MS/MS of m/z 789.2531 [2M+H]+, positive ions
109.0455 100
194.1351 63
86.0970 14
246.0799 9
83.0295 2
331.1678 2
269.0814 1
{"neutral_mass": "394.1223", "formula": "C16H19FN6O3S", "fragments": "86.0970 C5H12N+", "groups": "sulfonamide; benzene ring; aryl fluoride", "smiles": "CC(C)(C)C(NS(=O)(=O)Cc1ccc(F)cc1)c1nc(-c2nnc[nH]2)no1", "instrument": "Bruker timsTOF Pro 2", "collision_energy": "60 eV", "ccs": "261.5"}
